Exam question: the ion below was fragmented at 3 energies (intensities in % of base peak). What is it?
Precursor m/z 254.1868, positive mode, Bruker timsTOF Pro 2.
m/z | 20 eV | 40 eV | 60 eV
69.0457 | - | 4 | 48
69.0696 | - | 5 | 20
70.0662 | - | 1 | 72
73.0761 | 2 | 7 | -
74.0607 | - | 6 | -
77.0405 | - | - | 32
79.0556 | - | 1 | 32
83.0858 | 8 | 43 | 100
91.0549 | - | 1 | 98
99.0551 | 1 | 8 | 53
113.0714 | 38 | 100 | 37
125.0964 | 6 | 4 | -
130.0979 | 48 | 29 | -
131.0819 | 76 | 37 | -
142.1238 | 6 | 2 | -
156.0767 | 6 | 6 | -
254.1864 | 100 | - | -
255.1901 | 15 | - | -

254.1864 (C13H24N3O2+) rules the low-energy spectrum, and 83.0858 (C6H11+) rules the high-energy one.
In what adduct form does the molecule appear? [M+H]+. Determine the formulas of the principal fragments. 130.0979 C5H12N3O+; 113.0714 C5H9N2O+; 99.0551 C4H7N2O+; 91.0549 C7H7+; 83.0858 C6H11+; 70.0662 C4H8N+; 69.0696 C5H9+; 69.0457 C3H5N2+. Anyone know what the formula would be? C13H23N3O2. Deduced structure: CNC(=O)NC1CN(C(=O)CC(C)(C)C2CC2)C1.
